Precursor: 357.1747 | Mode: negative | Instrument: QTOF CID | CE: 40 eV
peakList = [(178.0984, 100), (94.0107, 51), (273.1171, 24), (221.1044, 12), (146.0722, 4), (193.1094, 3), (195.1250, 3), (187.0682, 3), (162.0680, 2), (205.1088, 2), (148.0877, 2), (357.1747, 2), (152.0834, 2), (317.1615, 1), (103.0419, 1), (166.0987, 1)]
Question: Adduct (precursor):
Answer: [M-H]-
Question: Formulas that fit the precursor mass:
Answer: C16H24F2N4O3 (+0.9 ppm), C15H32Cl2N2O3 (+8.3 ppm), C13H28F2N4O3S (-8.5 ppm); 58 CHNOPSFCl formulas within 10 ppm
Question: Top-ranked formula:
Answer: C16H24F2N4O3
Question: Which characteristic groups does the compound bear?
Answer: amide; alcohol; methoxy; piperidine
Question: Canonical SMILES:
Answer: N1(C(=O)C(F)(F)C2(O)CCCC2)CCCCC1c1nc(COC)n[nH]1
Question: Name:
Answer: 2,2-difluoro-2-(1-hydroxycyclopentyl)-1-{2-[3-(methoxymethyl)-1H-1,2,4-triazol-5-yl]piperidin-1-yl}ethan-1-one
